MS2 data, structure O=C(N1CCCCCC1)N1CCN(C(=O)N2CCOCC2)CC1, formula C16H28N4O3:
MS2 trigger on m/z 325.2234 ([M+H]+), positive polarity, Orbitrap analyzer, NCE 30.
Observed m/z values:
(126.0908, 100)
(83.0850, 7)
(325.2235, 6)
(98.0959, 5)
(55.0539, 4)
(238.1550, 3)
